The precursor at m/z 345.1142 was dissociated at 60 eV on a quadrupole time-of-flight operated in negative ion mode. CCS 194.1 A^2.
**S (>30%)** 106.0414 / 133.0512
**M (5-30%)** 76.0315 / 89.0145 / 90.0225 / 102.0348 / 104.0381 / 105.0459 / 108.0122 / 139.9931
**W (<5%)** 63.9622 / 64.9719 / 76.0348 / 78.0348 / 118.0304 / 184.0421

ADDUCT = [M-H]-
FORMULA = C15H18N6O2S
SMILES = Cc1nc2ccc(NCc3ccc(S(=O)(=O)N(C)C)cc3)nn2n1
NAME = N,N-dimethyl-4-[({2-methyl-[1,2,4]triazolo[1,5-b]pyridazin-6-yl}amino)methyl]benzene-1-sulfonamide
